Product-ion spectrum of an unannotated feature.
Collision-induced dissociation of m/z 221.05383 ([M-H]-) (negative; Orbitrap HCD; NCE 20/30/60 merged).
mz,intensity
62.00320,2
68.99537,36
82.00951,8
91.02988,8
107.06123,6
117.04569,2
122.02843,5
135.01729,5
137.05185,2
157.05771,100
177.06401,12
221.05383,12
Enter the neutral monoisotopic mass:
222.0616
Precursor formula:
C8H8F3N2O2-
Dominant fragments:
177.06401 C7H8F3N2-; 157.05771 C7H7F2N2-; 135.01729 C4H2F3N2-; 107.06123 C6H7N2-; 91.02988 C5H3N2-; 68.99537 CF3-
Annotation, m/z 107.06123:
C6H7N2-
What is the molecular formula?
C8H9F3N2O2
Which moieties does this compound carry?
carboxylic acid; pyrazole; trifluoromethyl
Molecular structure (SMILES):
CCC(C(=O)O)n1ccc(C(F)(F)F)n1
